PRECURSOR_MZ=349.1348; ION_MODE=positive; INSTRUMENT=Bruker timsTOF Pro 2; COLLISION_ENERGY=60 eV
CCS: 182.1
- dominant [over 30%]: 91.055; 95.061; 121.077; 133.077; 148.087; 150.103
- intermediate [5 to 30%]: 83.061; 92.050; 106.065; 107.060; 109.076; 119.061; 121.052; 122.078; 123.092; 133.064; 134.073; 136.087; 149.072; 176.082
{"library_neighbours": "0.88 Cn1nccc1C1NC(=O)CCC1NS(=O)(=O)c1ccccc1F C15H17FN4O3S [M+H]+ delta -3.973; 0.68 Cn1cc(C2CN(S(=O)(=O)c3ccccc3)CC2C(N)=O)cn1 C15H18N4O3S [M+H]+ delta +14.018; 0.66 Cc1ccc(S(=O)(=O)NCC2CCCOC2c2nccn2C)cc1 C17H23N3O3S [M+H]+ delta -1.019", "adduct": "[M+H]+", "formula": "C16H20N4O3S", "precursor_ion": "C16H21N4O3S+", "smiles": "C1(=O)CCC(NS(=O)(=O)c2cccc(C)c2)C(c2ccnn2C)N1", "name": "3-methyl-N-[(2R,3R)-2-(1-methyl-1H-pyrazol-5-yl)-6-oxopiperidin-3-yl]benzene-1-sulfonamide"}
